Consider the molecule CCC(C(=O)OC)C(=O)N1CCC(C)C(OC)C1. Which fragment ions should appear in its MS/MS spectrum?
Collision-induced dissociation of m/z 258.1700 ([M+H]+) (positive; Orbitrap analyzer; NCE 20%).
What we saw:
Big peaks: 98.0964 [C6H12N+], 156.1019 [C8H14NO2+], 174.1127 [C8H16NO3+], 226.1440 [C12H20NO3+], 258.1702 [C13H24NO4+]
Mid-size peaks: 128.1070 [C7H14NO+], 130.1227 [C7H16NO+], 194.1177 [C11H16NO2+]
